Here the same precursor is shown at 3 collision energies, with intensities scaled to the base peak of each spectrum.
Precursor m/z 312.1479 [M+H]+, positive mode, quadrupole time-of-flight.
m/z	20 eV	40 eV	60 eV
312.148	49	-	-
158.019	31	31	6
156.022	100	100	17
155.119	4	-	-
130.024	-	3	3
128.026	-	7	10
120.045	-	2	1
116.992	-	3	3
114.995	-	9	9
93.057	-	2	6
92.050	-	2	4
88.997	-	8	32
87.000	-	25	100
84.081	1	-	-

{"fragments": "156.022 C7H7ClNO+; 128.026 C6H7ClN+", "formula": "C15H22ClN3O2", "smiles": "COc1ncc(CN2CCCCCNC(=O)CC2)cc1Cl"}
